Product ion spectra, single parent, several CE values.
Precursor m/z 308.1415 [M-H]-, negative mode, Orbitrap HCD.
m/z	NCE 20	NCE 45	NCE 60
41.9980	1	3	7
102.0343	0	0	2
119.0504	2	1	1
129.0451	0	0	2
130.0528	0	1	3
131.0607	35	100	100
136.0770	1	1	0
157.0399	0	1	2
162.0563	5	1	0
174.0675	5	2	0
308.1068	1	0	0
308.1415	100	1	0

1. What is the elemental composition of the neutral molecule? C18H19N3O2
2. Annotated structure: COc1cccc(CCNC(=O)Nc2c[nH]c3ccccc23)c1
